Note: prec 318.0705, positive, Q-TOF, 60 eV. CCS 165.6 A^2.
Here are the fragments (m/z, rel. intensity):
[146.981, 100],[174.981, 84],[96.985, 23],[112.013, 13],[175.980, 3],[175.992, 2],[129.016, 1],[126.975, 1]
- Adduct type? [M+H]+
- What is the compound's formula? C14H14ClF2NO3
- Structure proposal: N1(C(=O)c2cc(F)c(F)cc2Cl)CCC(C(=O)OC)CC1
